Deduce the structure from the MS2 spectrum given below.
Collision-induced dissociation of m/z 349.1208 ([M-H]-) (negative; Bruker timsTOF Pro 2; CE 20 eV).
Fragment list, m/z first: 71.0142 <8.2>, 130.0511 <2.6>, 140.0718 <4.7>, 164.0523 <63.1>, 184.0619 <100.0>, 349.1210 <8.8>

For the [M-H]- case the neutral comes to 349.1208 + 1.0073 = 350.1281 Da.
Formula: C17H19FN2O5, +0.8 ppm, RDBE 9 (one of 84 candidates at 10 ppm).
Fragment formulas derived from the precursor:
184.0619 C8H10NO4-, loss of C9H8FNO
164.0523 C9H7FNO-, loss of C8H11NO4
140.0718 C7H10NO2-, loss of C10H8FNO3
71.0142 C3H3O2-, loss of C14H15FN2O3
Fragment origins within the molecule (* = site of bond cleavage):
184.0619 *CCC(=O)N1CCOCC1C(=O)O
164.0523 *N1C(=O)CCc2cc(F)ccc21
140.0718 *CCC(=O)N1CCOCC1*
71.0142 *CC(*)C(=O)O
We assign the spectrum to 4-[3-(6-fluoro-2-oxo-1,2,3,4-tetrahydroquinolin-1-yl)propanoyl]morpholine-3-carboxylic acid, formula C17H19FN2O5, SMILES O1CCN(C(=O)CCN2C(=O)CCc3cc(F)ccc32)C(C(=O)O)C1.
